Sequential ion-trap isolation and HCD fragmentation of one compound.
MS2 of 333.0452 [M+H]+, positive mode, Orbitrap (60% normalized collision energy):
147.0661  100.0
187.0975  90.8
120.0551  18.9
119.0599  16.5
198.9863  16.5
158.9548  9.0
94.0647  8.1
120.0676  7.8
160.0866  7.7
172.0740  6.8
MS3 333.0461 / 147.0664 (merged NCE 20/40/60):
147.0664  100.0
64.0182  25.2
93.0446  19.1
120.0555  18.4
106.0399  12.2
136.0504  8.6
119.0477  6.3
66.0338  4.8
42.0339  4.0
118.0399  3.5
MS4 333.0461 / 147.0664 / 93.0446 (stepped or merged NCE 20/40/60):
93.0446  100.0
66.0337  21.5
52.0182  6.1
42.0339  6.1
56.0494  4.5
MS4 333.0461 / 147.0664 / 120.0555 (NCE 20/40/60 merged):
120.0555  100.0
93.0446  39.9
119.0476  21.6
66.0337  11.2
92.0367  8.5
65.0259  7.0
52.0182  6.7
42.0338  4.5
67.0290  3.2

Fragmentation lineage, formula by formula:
C13H14BrN6+, minus C6H7BrN2 gives C7H7N4+, minus C2H2N2 gives C5H5N2+
C13H14BrN6+, minus C6H7BrN2 gives C7H7N4+, minus CHN gives C6H6N3+
{"formula": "C13H13BrN6", "smiles": "Brc1cnn(CC2CN(c3nccn4nccc34)C2)c1"}
